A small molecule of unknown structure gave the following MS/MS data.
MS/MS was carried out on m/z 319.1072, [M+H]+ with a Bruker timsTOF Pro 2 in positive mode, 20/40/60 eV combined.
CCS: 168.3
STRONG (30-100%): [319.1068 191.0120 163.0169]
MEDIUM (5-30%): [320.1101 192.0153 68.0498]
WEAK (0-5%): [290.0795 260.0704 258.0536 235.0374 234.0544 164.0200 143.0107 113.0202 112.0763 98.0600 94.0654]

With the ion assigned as [M+H]+, the free molecule has mass 319.1072 - 1.0073 = 318.0999.
Taking C14H14F4N2O2 from the 69 candidates at 10 ppm (+2.5 ppm error, RDBE 7).
Sub-formulas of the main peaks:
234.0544 C10H8F4NO+, loss of C4H7NO
191.0120 C8H3F4O+, loss of C6H12N2O
163.0169 C7H3F4+, loss of C7H12N2O2
112.0763 C6H10NO+, loss of C8H5F4NO
68.0498 C4H6N+, loss of C10H9F4NO2
Output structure O=C(c1cccc(C(F)(F)F)c1F)N1CCOC2CNCC21, formula C14H14F4N2O2.
